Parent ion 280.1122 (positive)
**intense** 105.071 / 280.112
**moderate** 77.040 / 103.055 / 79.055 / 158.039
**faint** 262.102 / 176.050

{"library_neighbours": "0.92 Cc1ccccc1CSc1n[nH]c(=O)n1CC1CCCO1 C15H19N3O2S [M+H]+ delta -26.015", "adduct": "[M+H]+", "neutral_mass": "279.1041", "formula": "C13H17N3O2S", "precursor_ion": "C13H18N3O2S+", "smiles": "O=c1[nH]nc(SCCCO)n1CCc1ccccc1", "instrument": "Bruker timsTOF Pro 2", "collision_energy": "20/40/60 eV combined", "ccs": "158.8"}
